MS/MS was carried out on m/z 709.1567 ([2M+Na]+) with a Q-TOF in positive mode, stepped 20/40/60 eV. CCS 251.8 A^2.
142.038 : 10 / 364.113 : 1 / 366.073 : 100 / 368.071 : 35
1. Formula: C16H14ClN5O2
2. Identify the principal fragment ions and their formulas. 366.073 C16H14ClN5NaO2+
3. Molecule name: 4-chloro-N-[2-({imidazo[1,2-a]pyrazin-8-yl}formamido)ethyl]benzamide
4. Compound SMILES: c1(C(=O)NCCNC(=O)c2nccn3ccnc23)ccc(Cl)cc1
